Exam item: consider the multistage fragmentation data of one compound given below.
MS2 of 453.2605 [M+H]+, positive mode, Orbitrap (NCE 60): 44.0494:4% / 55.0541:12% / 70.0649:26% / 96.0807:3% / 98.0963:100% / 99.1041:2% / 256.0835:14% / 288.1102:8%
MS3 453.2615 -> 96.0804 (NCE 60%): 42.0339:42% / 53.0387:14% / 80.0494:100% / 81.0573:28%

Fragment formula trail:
C24H33N6O3+ -(C18H23N5O3)-> C6H10N+
Assigned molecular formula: C24H32N6O3
Give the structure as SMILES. COc1cc(OC2CCN(C)CC2)ccc1Nc1ncc2c(n1)n(C1CCCC1)c(=O)n2C
